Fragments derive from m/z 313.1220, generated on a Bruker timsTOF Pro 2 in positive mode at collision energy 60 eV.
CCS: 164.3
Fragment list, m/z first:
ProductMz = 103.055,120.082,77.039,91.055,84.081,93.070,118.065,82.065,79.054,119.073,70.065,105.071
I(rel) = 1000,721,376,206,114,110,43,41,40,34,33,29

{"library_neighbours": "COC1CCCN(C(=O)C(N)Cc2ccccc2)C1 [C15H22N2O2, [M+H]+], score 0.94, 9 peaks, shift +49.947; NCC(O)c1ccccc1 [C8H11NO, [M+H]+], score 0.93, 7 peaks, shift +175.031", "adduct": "[M+H]+", "neutral_mass": "312.1144", "candidate_formulas": "C14H20N2O4S (+1.1 ppm), C13H18FN4O2P (-1.3 ppm), C12H22F2N2OS2 (+1.8 ppm); 51 CHNOPSFCl formulas within 10 ppm", "formula": "C14H20N2O4S", "precursor_ion": "C14H21N2O4S+", "fragments": "120.082 C8H10N+; 118.065 C8H8N+; 103.055 C8H7+; 93.070 C7H9+; 91.055 C7H7+; 84.081 C5H10N+; 82.065 C5H8N+; 77.039 C6H5+", "rdbe": "6", "smiles": "CC1CCCN1S(=O)(=O)NC(Cc1ccccc1)C(=O)O"}
